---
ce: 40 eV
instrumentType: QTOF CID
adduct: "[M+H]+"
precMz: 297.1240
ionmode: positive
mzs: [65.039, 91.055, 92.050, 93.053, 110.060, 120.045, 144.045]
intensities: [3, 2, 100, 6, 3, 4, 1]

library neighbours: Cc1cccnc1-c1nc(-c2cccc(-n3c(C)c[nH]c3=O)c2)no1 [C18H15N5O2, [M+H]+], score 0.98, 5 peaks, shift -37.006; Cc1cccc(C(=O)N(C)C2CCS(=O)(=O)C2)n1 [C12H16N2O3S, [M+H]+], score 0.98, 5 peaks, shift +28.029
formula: C17H16N2O3
precursor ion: C17H17N2O3+
fragments: 120.045 C7H6NO+; 92.050 C6H6N+
smiles: COC(=O)c1ccc2c(c1)CN(C(=O)c1ccc(C)cn1)C2
name: methyl 2-(5-methylpyridine-2-carbonyl)-2,3-dihydro-1H-isoindole-5-carboxylate
